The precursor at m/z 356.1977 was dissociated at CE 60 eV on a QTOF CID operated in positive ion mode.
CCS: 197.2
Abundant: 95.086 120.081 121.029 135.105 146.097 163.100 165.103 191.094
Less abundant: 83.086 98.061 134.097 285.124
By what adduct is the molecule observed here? [M+H]+
What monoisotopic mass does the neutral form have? 355.1896
Proposed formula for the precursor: C20H26N3O3+
Write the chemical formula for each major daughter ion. 191.094 C11H13NO2+; 165.103 C9H13N2O+; 163.100 C10H13NO+; 146.097 C10H12N+; 135.105 C9H13N+
State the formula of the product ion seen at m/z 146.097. C10H12N+
What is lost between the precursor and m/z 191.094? C9H13N2O
What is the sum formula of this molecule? C20H25N3O3
How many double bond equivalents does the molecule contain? 10
Notes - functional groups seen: amide; benzene ring; pyrrolidine
Structure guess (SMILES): O=C(c1ccc(OCc2noc(C3CCCCC3)n2)cc1)N1CCCC1
